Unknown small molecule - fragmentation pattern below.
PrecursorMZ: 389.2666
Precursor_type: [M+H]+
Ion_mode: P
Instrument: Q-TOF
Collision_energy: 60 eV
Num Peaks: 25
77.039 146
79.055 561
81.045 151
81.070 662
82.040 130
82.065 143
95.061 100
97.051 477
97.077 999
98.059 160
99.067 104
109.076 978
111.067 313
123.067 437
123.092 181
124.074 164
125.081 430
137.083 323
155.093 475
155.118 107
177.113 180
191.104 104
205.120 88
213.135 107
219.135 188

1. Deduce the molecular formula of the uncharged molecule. C20H32N6O2
2. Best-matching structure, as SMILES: COCCn1c(Cn2nc(C)cc2C)nnc1N1CC2(CCCC2)OCC1C
